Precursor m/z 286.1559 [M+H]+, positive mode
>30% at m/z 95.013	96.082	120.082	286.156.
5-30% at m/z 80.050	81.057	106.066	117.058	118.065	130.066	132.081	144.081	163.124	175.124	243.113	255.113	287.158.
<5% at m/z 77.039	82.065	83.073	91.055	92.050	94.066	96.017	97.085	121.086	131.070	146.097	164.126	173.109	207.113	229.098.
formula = C16H19N3O2
fragments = 163.124 C10H15N2+; 120.082 C8H10N+; 96.082 C6H10N+; 95.013 C5H3O2+; 80.050 C5H6N+
smiles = CN1CCC(CNC(=O)c2ccoc2)C1c1cccnc1
instrument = Bruker timsTOF Pro 2
collision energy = 20/40/60 eV combined
ccs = 167.9
